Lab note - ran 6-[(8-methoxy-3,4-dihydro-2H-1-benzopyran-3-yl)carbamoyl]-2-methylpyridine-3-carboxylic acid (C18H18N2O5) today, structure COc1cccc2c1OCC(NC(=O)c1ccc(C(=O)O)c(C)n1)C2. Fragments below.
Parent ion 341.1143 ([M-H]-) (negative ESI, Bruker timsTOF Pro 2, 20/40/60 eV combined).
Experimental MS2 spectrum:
DOMINANT, above 30% of base peak: 297.125 [C17H17N2O3-]. INTERMEDIATE, 5-30%: 122.038 [C7H6O2-]; 135.057 [C7H7N2O-]; 163.064 [C9H9NO2-]; 282.102 [C16H14N2O3-]; 341.115 [C18H17N2O5-]. MINOR, below 5%: 92.051 [C6H6N-]; 159.057 [C9H7N2O-]; 161.072 [C9H9N2O-]; 178.088 [C10H12NO2-].
